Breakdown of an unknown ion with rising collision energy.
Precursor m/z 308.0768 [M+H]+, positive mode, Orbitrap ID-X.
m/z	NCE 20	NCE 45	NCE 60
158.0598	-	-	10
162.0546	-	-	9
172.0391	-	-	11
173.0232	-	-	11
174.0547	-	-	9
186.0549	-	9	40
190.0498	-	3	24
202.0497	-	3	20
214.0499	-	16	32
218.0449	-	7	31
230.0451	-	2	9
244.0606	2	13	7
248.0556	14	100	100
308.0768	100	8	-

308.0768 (C14H14NO7+) rules the low-energy spectrum, and 248.0556 (C12H10NO5+) rules the high-energy one.
Neutral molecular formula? C14H13NO7. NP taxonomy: Alkaloids > Tyrosine alkaloids > Amarylidaceae alkaloids. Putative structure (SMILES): O=C1NC2C(=CC(O)C(O)C2O)c2cc3c(c(O)c21)OCO3. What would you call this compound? Narciclasine.
